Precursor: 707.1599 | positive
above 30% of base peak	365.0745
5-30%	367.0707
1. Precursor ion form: [2M+Na]+
2. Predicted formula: C15H16F2N2O3S
3. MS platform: Bruker timsTOF Pro 2
4. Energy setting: 40 eV
5. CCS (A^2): 257.9
